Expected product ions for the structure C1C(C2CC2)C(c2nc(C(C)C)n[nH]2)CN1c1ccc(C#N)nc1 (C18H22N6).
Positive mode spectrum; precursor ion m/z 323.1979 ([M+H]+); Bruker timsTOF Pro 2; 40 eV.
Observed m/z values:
106.0653 | 8% "C7H8N+"; 108.0576 | 12% "C5H6N3+"; 112.0873 | 50% "C5H10N3+"; 124.0874 | 17% "C6H10N3+"; 125.0950 | 15% "C6H11N3+"; 132.0562 | 36% "C7H6N3+"; 135.0792 | 9% "C7H9N3+"; 138.1030 | 50% "C7H12N3+"; 150.1028 | 82% "C8H12N3+"; 156.0562 | 11% "C9H6N3+"; 162.1029 | 23% "C9H12N3+"; 164.1181 | 8% "C9H14N3+"; 170.0719 | 44% "C10H8N3+"; 176.1169 | 28% "C10H14N3+"; 177.1241 | 15%; 178.1339 | 10% "C10H16N3+"; 190.1346 | 11% "C11H16N3+"; 192.1498 | 100% "C11H18N3+"; 212.1188 | 30% "C13H14N3+"; 323.1982 | 8% "C18H23N6+"
